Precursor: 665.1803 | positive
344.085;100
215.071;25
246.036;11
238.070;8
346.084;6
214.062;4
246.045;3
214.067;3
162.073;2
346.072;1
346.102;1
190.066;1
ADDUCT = [2M+Na]+
FORMULA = C15H16FN3O2S
SMILES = Cc1nc(CSC2CCCN(c3cccc(F)c3)C2=O)no1
NAME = 1-(3-fluorophenyl)-3-{[(5-methyl-1,2,4-oxadiazol-3-yl)methyl]sulfanyl}piperidin-2-one
INSTRUMENT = Bruker timsTOF Pro 2
COLLISION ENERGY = 60 eV
CCS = 234.3
